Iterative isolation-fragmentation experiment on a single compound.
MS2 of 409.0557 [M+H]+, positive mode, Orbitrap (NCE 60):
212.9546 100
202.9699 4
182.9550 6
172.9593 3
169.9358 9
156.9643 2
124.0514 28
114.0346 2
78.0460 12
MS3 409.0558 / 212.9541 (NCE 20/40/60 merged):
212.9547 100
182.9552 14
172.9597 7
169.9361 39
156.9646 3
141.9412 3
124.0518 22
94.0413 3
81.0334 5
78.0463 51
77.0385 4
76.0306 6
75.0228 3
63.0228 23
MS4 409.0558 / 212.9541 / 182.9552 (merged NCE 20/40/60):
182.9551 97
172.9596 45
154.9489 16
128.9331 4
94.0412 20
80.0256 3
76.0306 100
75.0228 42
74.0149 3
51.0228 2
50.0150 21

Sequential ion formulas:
C18H19BrFN2O3+, minus C10H13FN2O gives C8H6BrO2+
Formula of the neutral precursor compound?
C18H18BrFN2O3
Can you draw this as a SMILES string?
COc1ccc(Br)c(C(=O)N2CCC(COc3ccc(F)cn3)C2)c1
